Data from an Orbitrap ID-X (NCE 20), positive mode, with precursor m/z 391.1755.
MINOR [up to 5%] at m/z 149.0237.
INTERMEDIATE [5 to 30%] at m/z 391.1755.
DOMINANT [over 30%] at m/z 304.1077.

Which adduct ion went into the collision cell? [M+H]+
Neutral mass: 390.1692
Formulas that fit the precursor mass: C22H30O2S2 (-1.3 ppm), C15H33ClFN2O2PS (+2.4 ppm), C22H22N4O3 (-2.5 ppm), C19H32Cl2N2S (+4.9 ppm); 57 CHNOPSFCl formulas within 5 ppm
Give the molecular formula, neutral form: C22H22N4O3
For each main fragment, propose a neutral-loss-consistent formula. 304.1077 C18H14N3O2+
SMILES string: Cc1c(NC(=O)c2cnn(-c3ccccc3)c2)cccc1C(=O)N1CCOCC1
